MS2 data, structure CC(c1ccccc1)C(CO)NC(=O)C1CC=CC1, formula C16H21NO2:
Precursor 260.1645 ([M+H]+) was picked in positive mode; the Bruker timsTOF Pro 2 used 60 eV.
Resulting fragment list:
S above 30% of base peak:
91.0548, 105.0704
M 5-30%:
65.0390, 67.0550, 77.0392, 79.0548, 103.0548, 115.0548, 116.0625
W below 5%:
128.0621, 129.0693, 131.0862, 132.0810, 133.0886
